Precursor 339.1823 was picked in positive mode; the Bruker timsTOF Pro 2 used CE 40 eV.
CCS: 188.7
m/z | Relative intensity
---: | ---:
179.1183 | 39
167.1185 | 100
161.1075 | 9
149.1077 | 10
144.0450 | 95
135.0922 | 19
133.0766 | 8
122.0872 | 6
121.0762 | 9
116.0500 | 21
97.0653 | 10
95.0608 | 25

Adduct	[M+H]+
Neutral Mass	338.1743
Formula	C19H22N4O2
Fragments	179.1183 C10H15N2O+; 167.1185 C9H15N2O+; 149.1077 C9H13N2+; 144.0450 C9H6NO+; 135.0922 C8H11N2+; 116.0500 C8H6N+; 97.0653 C6H9O+; 95.0608 C5H7N2+
Groups	amide; nitrile; benzene ring; pyrazole
Smiles	n1ccc(C2OCCCC2CNC(=O)c2ccc(C#N)cc2C)n1C
Name	4-cyano-2-methyl-N-{[(2R,3S)-2-(1-methyl-1H-pyrazol-5-yl)oxan-3-yl]methyl}benzamide
